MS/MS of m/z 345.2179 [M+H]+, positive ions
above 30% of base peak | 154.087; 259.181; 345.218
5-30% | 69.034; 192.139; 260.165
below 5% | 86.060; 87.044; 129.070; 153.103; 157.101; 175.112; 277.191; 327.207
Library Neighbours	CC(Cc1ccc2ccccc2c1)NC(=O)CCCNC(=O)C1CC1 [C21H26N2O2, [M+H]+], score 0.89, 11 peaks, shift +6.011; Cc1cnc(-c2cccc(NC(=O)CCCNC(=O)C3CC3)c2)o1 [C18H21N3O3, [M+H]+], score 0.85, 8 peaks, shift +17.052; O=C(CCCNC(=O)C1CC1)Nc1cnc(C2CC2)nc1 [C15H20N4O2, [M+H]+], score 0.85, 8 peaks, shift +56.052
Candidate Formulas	C20H28N2O3 (+1.8 ppm), C10H29FN8O2S (-3.5 ppm), C20H31ClF2 (+6.9 ppm); 27 CHNOPSFCl formulas within 10 ppm
Formula	C20H28N2O3
Smiles	O=C(CCCNC(=O)C1CC1)NCC1(c2ccccc2)CCOCC1
Instrument	Bruker timsTOF Pro 2
Collision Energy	20 eV
Ccs	188.9
